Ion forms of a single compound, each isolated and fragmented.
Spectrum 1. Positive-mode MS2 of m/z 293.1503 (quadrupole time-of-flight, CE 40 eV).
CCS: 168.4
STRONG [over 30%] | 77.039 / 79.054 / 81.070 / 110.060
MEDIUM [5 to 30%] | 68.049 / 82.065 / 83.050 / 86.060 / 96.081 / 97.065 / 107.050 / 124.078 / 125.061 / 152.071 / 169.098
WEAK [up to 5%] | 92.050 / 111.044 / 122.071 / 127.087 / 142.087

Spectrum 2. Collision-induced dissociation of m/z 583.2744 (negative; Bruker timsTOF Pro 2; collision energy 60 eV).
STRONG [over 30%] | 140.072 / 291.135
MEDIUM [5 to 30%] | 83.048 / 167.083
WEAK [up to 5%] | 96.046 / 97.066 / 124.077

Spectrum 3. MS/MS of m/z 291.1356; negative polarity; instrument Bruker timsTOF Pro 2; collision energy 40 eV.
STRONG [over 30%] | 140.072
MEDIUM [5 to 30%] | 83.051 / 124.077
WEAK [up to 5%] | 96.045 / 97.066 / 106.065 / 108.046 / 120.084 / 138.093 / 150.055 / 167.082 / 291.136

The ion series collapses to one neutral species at 292.1430 from 293.1503 as [M+H]+, 292.1408 from 583.2744 as [2M-H]-, 292.1429 from 291.1356 as [M-H]-.
Formula: C15H20N2O4
Fragments: from the [M-H]- precursor, 140.072 C7H10NO2-, 124.077 C7H10NO-, 108.046 C6H6NO-, 106.065 C7H8N-, 83.051 C5H7O-
Name: rac-(1R,2R,4S,5S)-4-[3-(3,5-dimethyl-1,2-oxazol-4-yl)propanamido]bicyclo[3.1.0]hexane-2-carboxylic acid
Smiles: Cc1noc(C)c1CCC(=O)NC1CC(C(=O)O)C2CC12
